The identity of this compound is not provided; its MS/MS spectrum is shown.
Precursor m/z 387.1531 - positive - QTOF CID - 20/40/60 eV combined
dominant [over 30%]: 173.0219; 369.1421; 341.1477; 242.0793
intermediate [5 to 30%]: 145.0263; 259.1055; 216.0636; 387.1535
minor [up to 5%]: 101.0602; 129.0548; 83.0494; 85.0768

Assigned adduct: [M+H]+. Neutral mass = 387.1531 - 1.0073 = 386.1458 Da.
Accurate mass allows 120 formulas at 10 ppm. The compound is C18H21F3N2O4 (+1.2 ppm, 8 rings plus double bonds).
Peak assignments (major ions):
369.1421 C18H20F3N2O3+, loss of water (H2O)
341.1477 C17H20F3N2O2+, loss of formic acid (or H2O + CO) (CH2O2)
259.1055 C12H14F3N2O+, loss of C6H8O3
242.0793 C12H11F3NO+, loss of C6H11NO3
216.0636 C10H9F3NO+, loss of C8H13NO3
173.0219 C8H4F3O+, loss of C10H18N2O3
145.0263 C7H4F3+, loss of C11H18N2O4
So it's CC(CC(=O)O)CC(=O)N1CCN(C(=O)c2ccc(C(F)(F)F)cc2)CC1, which fits C18H21F3N2O4.
